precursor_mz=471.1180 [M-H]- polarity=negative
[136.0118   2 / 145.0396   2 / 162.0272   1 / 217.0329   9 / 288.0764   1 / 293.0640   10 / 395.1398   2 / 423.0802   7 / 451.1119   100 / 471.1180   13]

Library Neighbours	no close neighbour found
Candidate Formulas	C18H33Cl2F3O2S2 (+0.3 ppm), C16H32ClF2O7PS (-2.2 ppm), C15H25ClF4N2O8 (+3.6 ppm), C22H16F4N6O2 (-3.8 ppm); 199 CHNOPSFCl formulas within 5 ppm
Formula	C22H16F4N6O2
Smiles	O=C(c1cc(Cc2n[nH]c(=O)c3ccccc23)ccc1F)N1CCn2nc(C(F)(F)F)nc2C1
Name	Fluzoparib
Instrument	Orbitrap ID-X
Collision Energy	20% (normalized)
